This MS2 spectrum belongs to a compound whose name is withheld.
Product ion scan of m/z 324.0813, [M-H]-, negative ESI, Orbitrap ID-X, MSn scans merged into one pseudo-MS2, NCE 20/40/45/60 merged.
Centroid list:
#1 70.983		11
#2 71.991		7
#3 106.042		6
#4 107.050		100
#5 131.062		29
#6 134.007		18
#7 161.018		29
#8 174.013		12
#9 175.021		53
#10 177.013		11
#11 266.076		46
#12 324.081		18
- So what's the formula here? C17H15N3O2S
- Best-matching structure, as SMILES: Cc1ccccc1OCC(=O)Nc1nc(-c2ccncc2)cs1
